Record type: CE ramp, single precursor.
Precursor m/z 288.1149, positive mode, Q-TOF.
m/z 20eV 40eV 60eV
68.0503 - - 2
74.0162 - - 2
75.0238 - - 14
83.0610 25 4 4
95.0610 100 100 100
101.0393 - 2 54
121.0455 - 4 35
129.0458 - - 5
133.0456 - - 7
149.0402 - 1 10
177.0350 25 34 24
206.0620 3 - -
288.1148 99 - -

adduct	[M+H]+
fragments	177.0350 C10H6FO2+; 149.0402 C9H6FO+; 121.0455 C8H6F+; 83.0610 C4H7N2+
formula	C15H14FN3O2
name	7-fluoro-3-methyl-N-[(1-methyl-1H-pyrazol-4-yl)methyl]-1-benzofuran-2-carboxamide
smiles	Cc1c(C(=O)NCc2cnn(C)c2)oc2c(F)cccc12
